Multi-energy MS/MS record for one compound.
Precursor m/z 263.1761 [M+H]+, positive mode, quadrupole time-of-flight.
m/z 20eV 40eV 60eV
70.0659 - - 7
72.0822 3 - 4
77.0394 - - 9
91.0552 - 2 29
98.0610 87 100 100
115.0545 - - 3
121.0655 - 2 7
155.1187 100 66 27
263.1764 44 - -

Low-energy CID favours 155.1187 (C8H15N2O+), whereas high-energy CID favours 98.0610 (C5H8NO+).
Product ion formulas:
155.1187 C8H15N2O+; 98.0610 C5H8NO+; 91.0552 C7H7+
Write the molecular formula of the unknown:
C15H22N2O2
Output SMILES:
Cc1cccc(OCC(C)NC(=O)N2CCCC2)c1
